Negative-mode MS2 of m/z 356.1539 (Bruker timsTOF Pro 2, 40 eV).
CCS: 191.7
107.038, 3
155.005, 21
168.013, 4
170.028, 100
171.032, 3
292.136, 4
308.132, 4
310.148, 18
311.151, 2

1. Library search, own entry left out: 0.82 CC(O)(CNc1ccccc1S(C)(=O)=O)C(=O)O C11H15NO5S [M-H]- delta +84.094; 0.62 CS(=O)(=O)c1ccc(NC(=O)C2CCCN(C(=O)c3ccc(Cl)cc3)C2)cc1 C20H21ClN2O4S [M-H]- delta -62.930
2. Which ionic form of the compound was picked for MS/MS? [M+HCOO]-
3. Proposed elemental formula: C16H25NO3S
4. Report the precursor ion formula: C17H26NO5S-
5. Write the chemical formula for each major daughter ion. 310.148 C16H24NO3S-; 170.028 C7H8NO2S-; 155.005 C6H5NO2S-
6. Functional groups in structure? sulfone; alcohol; aniline nitrogen; benzene ring
7. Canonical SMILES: c1(NCCCC2CCCCC2O)ccc(S(C)(=O)=O)cc1
